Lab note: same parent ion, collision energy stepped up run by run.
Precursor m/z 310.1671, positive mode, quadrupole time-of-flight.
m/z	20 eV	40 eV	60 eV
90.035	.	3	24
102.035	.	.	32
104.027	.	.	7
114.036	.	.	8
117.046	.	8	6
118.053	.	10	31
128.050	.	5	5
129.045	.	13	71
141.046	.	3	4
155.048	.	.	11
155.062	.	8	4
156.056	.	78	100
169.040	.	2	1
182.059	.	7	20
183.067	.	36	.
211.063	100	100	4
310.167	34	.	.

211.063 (C11H7N4O+) is most intense at low collision energy but is overtaken by 156.056 (C9H6N3+) at high collision energy.
Adduct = [M+H]+
Formula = C17H19N5O
Name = 4-(5-amino-4-cyano-1H-pyrazol-1-yl)-N-ethyl-N-(2-methylprop-2-en-1-yl)benzamide
Smiles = C=C(C)CN(CC)C(=O)c1ccc(-n2ncc(C#N)c2N)cc1
